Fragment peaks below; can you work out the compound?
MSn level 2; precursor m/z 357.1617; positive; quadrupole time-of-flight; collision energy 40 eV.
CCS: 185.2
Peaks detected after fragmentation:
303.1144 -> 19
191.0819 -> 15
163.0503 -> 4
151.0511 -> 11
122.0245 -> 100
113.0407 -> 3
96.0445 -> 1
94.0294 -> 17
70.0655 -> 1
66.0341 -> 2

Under [M+H]+, neutral M equals 357.1617 - 1.0073 = 356.1544 Da.
Elemental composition C20H21FN2O3 (+2.3 ppm, RDBE 11), picked from 70 formulas within 10 ppm.
Fragments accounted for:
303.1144 C16H16FN2O3+, loss of C4H6
191.0819 C10H11N2O2+, loss of C10H11FO
163.0503 C8H7N2O2+, loss of C12H15FO
113.0407 C6H6FO+, loss of C14H16N2O2
Likely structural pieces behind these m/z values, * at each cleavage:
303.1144 *Oc1cc(C(=O)N2CCC(Oc3cccc(F)c3)C2)ccn1
113.0407 *Oc1cccc(F)c1
Assigned: 2-cyclobutoxy-4-[3-(3-fluorophenoxy)pyrrolidine-1-carbonyl]pyridine / C20H21FN2O3 / O=C(c1ccnc(OC2CCC2)c1)N1CCC(Oc2cccc(F)c2)C1
